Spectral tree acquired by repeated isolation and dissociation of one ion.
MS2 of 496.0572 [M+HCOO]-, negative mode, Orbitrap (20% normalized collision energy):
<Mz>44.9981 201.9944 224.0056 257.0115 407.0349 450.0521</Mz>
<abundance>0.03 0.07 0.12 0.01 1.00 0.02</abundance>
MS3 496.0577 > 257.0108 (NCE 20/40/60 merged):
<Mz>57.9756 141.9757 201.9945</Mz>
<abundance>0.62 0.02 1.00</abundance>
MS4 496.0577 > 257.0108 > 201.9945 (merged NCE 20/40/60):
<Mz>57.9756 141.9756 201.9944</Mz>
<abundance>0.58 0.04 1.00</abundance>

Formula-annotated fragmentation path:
C19H14ClF3N7O2S- -(C10H10ClN3O2)-> C9H4F3N4S- -(CHN3)-> C8H3F3NS-
Question: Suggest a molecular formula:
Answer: C18H13ClF3N7S
Question: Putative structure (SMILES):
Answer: Cn1c(SCc2nnnn2-c2ccc(C(F)(F)F)cc2)nnc1-c1ccccc1Cl
